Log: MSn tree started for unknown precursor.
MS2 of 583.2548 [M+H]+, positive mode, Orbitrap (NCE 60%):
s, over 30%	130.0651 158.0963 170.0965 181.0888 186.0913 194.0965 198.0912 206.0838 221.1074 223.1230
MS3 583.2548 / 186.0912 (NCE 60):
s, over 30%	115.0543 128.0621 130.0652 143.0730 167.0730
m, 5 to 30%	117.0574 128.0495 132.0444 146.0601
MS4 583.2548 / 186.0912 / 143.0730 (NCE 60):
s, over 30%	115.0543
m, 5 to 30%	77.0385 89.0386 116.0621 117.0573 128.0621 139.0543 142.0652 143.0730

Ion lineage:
C33H35N4O6+, minus C21H23N3O5 gives C12H12NO+, minus C2H3O gives C10H9N+
Best-fit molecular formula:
C33H34N4O6
Any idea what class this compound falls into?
Organoheterocyclic compounds > Indoles and derivatives > Pyrroloindoles
Output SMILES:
COC1C2(O)C(=O)N3C=CC(C)(C)c4[nH]c5ccccc5c4C=C3C(=O)N2C23C(CO)C(C)(C)N2c2ccccc2C13O
Identify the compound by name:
Okaramine D
Which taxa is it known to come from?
Penicillium simplicissimum
